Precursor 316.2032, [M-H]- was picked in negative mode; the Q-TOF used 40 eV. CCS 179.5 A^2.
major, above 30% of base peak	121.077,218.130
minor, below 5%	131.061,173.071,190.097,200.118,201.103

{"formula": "C18H27N3O2", "precursor_ion": "C18H26N3O2-", "fragments": "218.130 C12H16N3O-, 121.077 C7H9N2-", "smiles": "CCc1cccnc1NC(=O)C1CCCN1C(=O)CC(C)(C)C"}
